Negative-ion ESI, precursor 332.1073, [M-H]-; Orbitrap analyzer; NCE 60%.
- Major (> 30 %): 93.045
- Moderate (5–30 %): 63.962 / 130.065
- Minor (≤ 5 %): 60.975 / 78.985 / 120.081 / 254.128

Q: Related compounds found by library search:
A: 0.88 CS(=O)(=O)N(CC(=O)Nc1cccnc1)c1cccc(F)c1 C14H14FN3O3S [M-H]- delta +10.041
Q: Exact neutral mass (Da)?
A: 333.1147
Q: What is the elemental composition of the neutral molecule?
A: C16H19N3O3S
Q: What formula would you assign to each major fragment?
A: 63.962 O2S-
Q: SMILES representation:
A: Cc1ccc(C)c(N(CC(=O)Nc2cccnc2)S(C)(=O)=O)c1
